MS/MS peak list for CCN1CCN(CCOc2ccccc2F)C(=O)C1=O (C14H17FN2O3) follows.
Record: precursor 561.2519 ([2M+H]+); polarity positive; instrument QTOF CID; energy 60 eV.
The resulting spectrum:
+++ [30-100%]: 141.102 [C7H13N2O+]; 169.098. ++ [5-30%]: 70.065 [C4H8N+]; 113.108 [C6H13N2+]; 281.130 [C14H18FN2O3+]. + [0-5%]: 96.080 [C6H10N+]; 100.074 [C5H10NO+]; 141.067; 142.101 [C8H13FN+].
